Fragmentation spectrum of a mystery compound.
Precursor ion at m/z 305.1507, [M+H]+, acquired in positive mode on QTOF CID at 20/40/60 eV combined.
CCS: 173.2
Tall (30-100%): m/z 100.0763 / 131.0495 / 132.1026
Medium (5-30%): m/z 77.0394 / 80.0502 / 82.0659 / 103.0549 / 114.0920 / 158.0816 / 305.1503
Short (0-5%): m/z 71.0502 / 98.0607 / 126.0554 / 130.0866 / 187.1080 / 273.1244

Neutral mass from [M+H]+: 305.1507 - 1.0073 = 304.1434 Da.
There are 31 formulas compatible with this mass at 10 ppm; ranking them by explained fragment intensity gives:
C16H20N2O4 +3.7 ppm, 99%
C10H21N6O3P +7.1 ppm, 82%
C9H17FN8O3 +8.7 ppm, 81%
C13H21FN2O5 -0.1 ppm, 78%
C13H24N2O4S -7.4 ppm, 76%
Formula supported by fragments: C16H20N2O4, +3.7 ppm, RDBE 8.
Key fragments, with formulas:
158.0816 C7H12NO3+, loss of C9H9NO
132.1026 C6H14NO2+, loss of C10H7NO2
131.0495 C9H7O+, loss of C7H14N2O3
114.0920 C6H12NO+, loss of C10H9NO3
103.0549 C8H7+, loss of C8H14N2O4
100.0763 C5H10NO+, loss of C11H11NO3
82.0659 C5H8N+, loss of C11H13NO4
80.0502 C5H6N+, loss of C11H15NO4
77.0394 C6H5+, loss of C10H16N2O4; phenyl
These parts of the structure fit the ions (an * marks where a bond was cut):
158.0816 *C(=O)N1CC(O)CC1COC
132.1026 *N1CC(O)CC1COC
131.0495 *Cc1coc2ccccc12
114.0920 *C1CC(COC)N(*)C1
Matched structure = (2S,4R)-N-[(1-benzofuran-3-yl)methyl]-4-hydroxy-2-(methoxymethyl)pyrrolidine-1-carboxamide, C16H20N2O4, COCC1CC(O)CN1C(=O)NCc1coc2ccccc12
